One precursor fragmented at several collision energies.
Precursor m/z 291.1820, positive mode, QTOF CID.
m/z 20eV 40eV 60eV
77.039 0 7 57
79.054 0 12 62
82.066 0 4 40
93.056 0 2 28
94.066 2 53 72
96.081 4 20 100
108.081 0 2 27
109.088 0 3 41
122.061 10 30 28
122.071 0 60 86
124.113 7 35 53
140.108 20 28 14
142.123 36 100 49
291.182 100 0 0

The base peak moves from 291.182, C15H23N4O2+, at the lowest energy to 96.081, C6H10N+, at the highest.
Determine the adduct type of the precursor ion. [M+H]+
Exercise: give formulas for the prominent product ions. 142.123 C8H16NO+, 140.108 C8H14NO+, 124.113 C8H14N+, 122.071 C6H8N3+, 122.061 C7H8NO+, 109.088 C7H11N+, 108.081 C7H10N+, 96.081 C6H10N+
Composition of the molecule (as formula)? C15H22N4O2
Give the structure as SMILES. O=C(C1CCCc2[nH]nnc21)N1CCCC1C1CCCO1
